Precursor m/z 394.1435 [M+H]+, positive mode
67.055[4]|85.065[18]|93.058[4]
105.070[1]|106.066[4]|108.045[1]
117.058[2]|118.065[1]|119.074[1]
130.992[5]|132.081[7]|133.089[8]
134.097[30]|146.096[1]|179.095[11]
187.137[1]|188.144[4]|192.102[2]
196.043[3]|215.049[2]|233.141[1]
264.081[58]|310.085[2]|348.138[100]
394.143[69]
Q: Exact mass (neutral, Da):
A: 393.1358
Q: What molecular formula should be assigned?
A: C18H23N3O5S
Q: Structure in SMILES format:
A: C1CC(n2cc(S(=O)(=O)Nc3ccc(C(C)(C)C(=O)O)cc3)cn2)CCO1
Q: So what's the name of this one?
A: 2-methyl-2-{4-[1-(oxan-4-yl)-1H-pyrazole-4-sulfonamido]phenyl}propanoic acid
Q: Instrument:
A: Bruker timsTOF Pro 2
Q: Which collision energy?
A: 20/40/60 eV combined
Q: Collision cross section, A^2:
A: 188.1
